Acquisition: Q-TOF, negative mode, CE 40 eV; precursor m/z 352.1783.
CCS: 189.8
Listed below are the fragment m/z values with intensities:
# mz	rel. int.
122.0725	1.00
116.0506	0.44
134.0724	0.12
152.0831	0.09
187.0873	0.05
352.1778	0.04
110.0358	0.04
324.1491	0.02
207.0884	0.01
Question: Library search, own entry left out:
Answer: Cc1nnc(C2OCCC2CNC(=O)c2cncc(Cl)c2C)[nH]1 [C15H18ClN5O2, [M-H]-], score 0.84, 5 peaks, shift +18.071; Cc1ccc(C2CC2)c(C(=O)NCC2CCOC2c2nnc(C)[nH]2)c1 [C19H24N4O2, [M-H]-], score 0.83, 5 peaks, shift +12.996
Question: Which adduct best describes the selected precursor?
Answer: [M-H]-
Question: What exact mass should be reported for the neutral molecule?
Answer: 353.1852
Question: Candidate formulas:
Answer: C19H23N5O2 (+1.1 ppm), C15H31NO6S (-4.6 ppm), C16H24F5N3 (-9.8 ppm); 34 CHNOPSFCl formulas within 10 ppm
Question: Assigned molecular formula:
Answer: C19H23N5O2
Question: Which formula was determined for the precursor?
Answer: C19H22N5O2-
Question: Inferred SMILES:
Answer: CCn1c(C(=O)NCC2CCOC2c2nnc(C)[nH]2)cc2ccccc21
